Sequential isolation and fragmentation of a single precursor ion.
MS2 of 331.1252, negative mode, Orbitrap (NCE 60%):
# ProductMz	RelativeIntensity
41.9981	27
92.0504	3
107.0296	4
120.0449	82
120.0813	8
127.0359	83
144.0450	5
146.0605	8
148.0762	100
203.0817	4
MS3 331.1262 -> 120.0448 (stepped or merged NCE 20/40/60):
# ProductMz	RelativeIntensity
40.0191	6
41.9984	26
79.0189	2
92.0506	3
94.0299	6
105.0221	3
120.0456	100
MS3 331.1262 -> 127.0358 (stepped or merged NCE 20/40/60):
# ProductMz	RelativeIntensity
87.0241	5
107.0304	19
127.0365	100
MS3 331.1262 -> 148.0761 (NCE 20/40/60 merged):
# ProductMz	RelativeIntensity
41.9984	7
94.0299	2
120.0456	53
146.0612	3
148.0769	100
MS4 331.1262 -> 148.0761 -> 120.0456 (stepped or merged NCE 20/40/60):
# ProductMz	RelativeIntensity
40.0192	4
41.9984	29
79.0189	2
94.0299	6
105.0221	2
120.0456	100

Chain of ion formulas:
C18H17F2N2O2- -(C11H11F2NO)-> C7H6NO-
C18H17F2N2O2- -(C11H12N2O2)-> C7H5F2-
C18H17F2N2O2- -(C9H7F2NO)-> C9H10NO- -(C2H4)-> C7H6NO-
1. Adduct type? [M-H]-
2. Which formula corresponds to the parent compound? C18H18F2N2O2
3. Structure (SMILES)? O=C(NCCc1cccc(F)c1F)c1cc(=O)[nH]c2c1CCCC2
